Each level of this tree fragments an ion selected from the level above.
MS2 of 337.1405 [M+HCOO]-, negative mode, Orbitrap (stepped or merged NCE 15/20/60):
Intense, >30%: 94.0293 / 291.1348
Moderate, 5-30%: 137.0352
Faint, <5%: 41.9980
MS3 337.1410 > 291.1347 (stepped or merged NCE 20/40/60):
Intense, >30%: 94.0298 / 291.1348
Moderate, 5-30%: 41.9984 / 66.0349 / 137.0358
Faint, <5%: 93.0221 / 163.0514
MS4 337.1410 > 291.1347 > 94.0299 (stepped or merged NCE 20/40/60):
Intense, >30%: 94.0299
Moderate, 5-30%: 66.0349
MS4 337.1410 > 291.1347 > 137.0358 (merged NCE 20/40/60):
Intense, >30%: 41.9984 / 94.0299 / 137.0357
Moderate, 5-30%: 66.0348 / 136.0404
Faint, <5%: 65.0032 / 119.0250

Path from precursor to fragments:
C16H21N2O6- -(CH2O2)-> C15H19N2O4- -(C10H15NO3)-> C5H4NO-
C16H21N2O6- -(CH2O2)-> C15H19N2O4- -(C9H14O2)-> C6H5N2O2-
formula	C15H20N2O4
smiles	O=C(NC1CCOC2(CCOCC2)C1)c1cncc(O)c1
